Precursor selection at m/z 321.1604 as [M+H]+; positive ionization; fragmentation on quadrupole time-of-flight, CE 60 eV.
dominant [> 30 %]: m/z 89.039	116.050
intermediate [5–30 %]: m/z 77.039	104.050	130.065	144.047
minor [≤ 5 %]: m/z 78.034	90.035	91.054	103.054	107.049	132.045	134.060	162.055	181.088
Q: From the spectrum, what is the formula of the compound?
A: C20H20N2O2
Q: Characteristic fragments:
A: 77.039 = phenyl
Q: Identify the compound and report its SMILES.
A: COc1cccc2c1CCCCN2C(=O)c1cccc(CC#N)c1
